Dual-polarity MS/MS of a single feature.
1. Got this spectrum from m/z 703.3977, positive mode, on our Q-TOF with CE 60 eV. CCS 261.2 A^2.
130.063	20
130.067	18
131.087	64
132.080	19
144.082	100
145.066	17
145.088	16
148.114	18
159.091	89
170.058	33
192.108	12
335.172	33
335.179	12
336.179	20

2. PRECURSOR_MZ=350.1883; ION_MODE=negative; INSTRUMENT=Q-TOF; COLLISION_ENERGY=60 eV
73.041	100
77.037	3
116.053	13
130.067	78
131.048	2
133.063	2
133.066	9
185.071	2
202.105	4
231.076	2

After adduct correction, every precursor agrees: 351.1952 from 703.3977 as [2M+H]+; 351.1956 from 350.1883 as [M-H]-.
FORMULA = C21H25N3O2
FRAGMENTS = from the [M-H]- precursor, 133.066 C9H9O-, 130.067 C9H8N-, 73.041 C2H5N2O-
SMILES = c1ccc2[nH]cc(CC(N)C(=O)NCC(CCO)c3ccccc3)c2c1
NAME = (2R)-2-amino-N-(4-hydroxy-2-phenylbutyl)-3-(1H-indol-3-yl)propanamide
